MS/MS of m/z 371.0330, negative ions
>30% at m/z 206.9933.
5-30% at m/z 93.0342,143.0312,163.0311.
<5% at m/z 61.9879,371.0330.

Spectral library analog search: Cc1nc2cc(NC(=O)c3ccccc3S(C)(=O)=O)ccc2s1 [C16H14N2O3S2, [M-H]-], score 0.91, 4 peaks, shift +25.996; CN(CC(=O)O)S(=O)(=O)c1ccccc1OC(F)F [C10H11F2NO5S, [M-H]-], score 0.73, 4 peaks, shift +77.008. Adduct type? [M-H]-. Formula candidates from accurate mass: C9H11ClF2N6O6 (+1.6 ppm), C7H13ClF4N6O3S (+2.2 ppm), C15H11F3N2O4S (+3.0 ppm), C20H9ClN4O2 (-3.0 ppm), C9H13F5N2O6S (-3.1 ppm); 103 CHNOPSFCl formulas within 5 ppm. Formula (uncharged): C15H11F3N2O4S. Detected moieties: lactam, aniline nitrogen, sulfonamide, benzene ring, aryl fluoride. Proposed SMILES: C(F)(F)Oc1ccccc1S(=O)(=O)N1CC(=O)Nc2c(F)cccc21. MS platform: Orbitrap ID-X. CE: NCE 15%.
